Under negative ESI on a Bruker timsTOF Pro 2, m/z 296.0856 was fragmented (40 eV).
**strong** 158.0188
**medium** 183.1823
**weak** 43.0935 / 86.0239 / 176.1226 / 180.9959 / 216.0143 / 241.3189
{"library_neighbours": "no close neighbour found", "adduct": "[M-H]-", "formula": "C13H13F2N3O3", "smiles": "COc1ccc(C(=O)Nc2cnn(C)c2)cc1OC(F)F"}
